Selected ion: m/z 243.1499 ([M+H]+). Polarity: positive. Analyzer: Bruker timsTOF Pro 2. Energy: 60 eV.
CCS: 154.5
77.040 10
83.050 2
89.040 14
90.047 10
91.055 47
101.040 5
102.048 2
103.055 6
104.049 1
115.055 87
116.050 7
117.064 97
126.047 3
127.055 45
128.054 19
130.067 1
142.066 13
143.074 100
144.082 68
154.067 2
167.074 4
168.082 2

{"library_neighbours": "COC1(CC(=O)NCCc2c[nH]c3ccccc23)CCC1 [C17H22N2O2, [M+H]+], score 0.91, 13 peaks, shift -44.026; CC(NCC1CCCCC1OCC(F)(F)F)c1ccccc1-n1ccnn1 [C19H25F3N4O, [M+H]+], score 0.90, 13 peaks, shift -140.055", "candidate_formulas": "C7H20ClFN6 (+1.7 ppm), C15H18N2O (+2.9 ppm), C9H20F2N2O3 (-6.5 ppm), C10H18F4N2 (+8.3 ppm); 8 CHNOPSFCl formulas within 10 ppm", "formula": "C15H18N2O", "precursor_ion": "C15H19N2O+", "diagnostic_ions": "77.040 = phenyl", "smiles": "CC1CC1C(=O)NCCc1c[nH]c2ccccc12"}
